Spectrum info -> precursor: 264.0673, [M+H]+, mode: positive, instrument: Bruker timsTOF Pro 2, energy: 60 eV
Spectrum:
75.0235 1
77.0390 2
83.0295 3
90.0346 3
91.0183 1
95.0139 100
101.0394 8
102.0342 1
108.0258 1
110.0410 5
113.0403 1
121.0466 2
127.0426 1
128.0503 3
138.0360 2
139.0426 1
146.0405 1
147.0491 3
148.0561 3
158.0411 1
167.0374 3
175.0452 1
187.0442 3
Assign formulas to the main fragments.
187.0442 C11H6FNO+; 167.0374 C8H6FNO2+; 110.0410 C6H5FN+
Peak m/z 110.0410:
C6H5FN+
Based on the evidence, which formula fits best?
C13H10FNO4
How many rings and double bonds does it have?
9
Identify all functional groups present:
ester; amide; methoxy; benzene ring; furan; aryl fluoride
Compound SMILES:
c1(C(=O)OC)ccc(F)c(NC(=O)c2ccoc2)c1
